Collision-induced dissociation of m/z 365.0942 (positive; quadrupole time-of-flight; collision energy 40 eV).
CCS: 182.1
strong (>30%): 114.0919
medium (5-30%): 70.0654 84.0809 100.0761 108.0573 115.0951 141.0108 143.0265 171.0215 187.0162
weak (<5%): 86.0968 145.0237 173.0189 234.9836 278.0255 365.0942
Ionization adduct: [M+H]+
So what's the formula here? C14H21ClN2O5S
Any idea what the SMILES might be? COc1cc(S(=O)(=O)NCCN2CCOCC2)c(OC)cc1Cl
